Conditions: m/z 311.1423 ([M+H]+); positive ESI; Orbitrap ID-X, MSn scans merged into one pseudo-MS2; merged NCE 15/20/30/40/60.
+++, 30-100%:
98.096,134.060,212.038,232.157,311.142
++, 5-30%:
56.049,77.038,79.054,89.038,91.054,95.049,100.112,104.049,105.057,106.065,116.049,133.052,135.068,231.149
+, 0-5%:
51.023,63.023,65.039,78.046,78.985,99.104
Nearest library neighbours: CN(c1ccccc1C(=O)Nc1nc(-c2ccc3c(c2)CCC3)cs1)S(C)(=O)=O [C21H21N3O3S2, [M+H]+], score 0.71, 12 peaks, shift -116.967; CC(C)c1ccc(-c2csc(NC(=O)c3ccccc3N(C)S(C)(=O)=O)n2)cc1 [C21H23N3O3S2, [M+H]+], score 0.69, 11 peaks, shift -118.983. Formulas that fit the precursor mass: C15H22N2O3S (-0.3 ppm), C10H23ClN6OS (+2.5 ppm), C12H20F2N2O5 (+3.2 ppm); 18 CHNOPSFCl formulas within 5 ppm. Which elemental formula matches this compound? C15H22N2O3S. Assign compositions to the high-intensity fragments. 232.157 C14H20N2O+; 231.149 C14H19N2O+; 212.038 C9H10NO3S+; 134.060 C8H8NO+; 116.049 C8H6N+; 106.065 C7H8N+; 104.049 C7H6N+; 98.096 C6H12N+. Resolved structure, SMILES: CC1CCN(C(=O)c2ccccc2N(C)S(C)(=O)=O)CC1.
